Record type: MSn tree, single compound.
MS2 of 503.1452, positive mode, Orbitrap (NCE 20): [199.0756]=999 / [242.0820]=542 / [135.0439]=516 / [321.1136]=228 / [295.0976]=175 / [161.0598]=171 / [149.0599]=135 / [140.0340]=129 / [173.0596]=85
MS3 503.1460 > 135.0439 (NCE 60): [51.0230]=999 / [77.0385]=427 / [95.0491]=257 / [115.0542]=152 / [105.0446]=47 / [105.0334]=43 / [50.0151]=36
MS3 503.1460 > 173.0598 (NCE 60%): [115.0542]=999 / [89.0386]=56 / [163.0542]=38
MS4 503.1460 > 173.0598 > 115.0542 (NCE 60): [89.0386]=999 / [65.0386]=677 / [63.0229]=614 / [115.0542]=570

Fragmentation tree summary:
C27H23N2O8+ -(C19H16N2O6)-> C8H7O2+
C27H23N2O8+ -(C16H14N2O6)-> C11H9O2+ -(C2H2O2)-> C9H7+
Adduct	[M+H-H2O]+
Formula	C27H24N2O9
Class	Organoheterocyclic compounds > Benzodioxoles
Smiles	C(O)(c1ccc2c(c1)OCO2)(c1ccc2c(c1)OCO2)C1CCN(C(=O)Oc2ccc([N+](=O)[O-])cc2)CC1
